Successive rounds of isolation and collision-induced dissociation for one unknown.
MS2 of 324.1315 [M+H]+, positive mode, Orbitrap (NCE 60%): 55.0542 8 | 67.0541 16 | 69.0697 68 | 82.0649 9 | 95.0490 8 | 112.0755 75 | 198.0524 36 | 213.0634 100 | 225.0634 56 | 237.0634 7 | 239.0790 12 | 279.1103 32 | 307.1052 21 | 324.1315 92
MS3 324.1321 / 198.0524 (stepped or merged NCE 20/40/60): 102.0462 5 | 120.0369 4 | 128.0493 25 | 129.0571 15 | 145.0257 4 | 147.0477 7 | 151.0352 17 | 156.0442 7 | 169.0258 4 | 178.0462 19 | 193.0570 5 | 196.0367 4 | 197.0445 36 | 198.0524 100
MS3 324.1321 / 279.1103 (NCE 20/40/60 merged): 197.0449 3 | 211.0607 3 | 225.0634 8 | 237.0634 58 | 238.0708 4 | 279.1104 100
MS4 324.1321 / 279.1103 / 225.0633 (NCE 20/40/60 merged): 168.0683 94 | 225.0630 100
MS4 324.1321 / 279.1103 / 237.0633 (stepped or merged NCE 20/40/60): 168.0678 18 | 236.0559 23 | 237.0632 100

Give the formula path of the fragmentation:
C16H17F3N3O+, minus C6H10N2O gives C10H7F3N+
C16H17F3N3O+, minus CH3NO gives C15H14F3N2+, minus C4H6 gives C11H8F3N2+
C16H17F3N3O+, minus CH3NO gives C15H14F3N2+, minus C3H6 gives C12H8F3N2+
Formula: C16H16F3N3O
Smiles: NC(=O)C1CCN(c2ccnc3cc(C(F)(F)F)ccc23)CC1
